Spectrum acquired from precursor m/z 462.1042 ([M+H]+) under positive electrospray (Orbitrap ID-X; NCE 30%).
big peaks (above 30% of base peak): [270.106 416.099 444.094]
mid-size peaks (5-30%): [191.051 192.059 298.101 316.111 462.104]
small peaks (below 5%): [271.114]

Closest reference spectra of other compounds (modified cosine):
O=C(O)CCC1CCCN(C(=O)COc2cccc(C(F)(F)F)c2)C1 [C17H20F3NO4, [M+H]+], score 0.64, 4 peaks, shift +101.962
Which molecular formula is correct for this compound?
C22H21ClFN3O3S
Determine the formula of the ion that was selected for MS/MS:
C22H22ClFN3O3S+
Annotate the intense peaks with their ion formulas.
444.094 C22H20ClFN3O2S+; 416.099 C21H20ClFN3OS+; 316.111 C16H18N3O2S+; 298.101 C16H16N3OS+; 270.106 C15H16N3S+; 192.059 C9H10N3S+
Which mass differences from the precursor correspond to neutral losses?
H2O (water) to 444.094, CH2O2 (formic acid (or H2O + CO)) to 416.099
What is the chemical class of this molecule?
Benzenoids > Phenol ethers
Connectivity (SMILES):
O=C(O)C1(Cc2cccc(Nc3nccs3)n2)CCC(Oc2cccc(Cl)c2F)CC1
